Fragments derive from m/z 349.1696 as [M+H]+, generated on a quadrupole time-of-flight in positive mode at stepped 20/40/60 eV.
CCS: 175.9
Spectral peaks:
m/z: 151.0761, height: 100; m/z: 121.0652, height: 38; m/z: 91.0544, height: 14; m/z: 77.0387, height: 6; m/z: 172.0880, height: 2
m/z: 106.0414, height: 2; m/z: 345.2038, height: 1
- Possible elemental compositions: C17H24N4O2S (+0.9 ppm), C16H28O6S (+4.8 ppm), C11H24ClF3N6O (-8.3 ppm), C12H22ClFN8O (+9.8 ppm); 56 CHNOPSFCl formulas within 10 ppm
- Molecular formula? C17H24N4O2S
- Any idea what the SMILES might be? COc1ccc(CN2CCCN(c3nc(C)ns3)CC2)c(OC)c1
